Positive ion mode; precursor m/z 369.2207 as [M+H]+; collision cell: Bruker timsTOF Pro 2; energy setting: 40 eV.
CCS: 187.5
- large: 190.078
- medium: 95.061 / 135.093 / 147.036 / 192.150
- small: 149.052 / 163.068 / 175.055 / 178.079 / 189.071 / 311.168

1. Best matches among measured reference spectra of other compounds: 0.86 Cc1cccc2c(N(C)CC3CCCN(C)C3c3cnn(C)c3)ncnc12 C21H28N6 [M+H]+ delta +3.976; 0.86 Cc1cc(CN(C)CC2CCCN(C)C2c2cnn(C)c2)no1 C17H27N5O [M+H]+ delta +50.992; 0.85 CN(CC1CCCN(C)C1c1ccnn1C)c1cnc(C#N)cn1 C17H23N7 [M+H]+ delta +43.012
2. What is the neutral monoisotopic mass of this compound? 368.2125
3. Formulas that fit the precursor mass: C17H26F2N6O (-0.5 ppm), C20H25FN6 (+2.6 ppm), C12H26F6N6 (+3.0 ppm), C10H29N10O3P (-7.5 ppm), C21H30F2O3 (-7.8 ppm); 45 CHNOPSFCl formulas within 10 ppm
4. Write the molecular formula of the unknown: C20H25FN6
5. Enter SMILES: Cn1cc(C2C(CN(C)c3ncnc4c(F)cccc34)CCCN2C)cn1
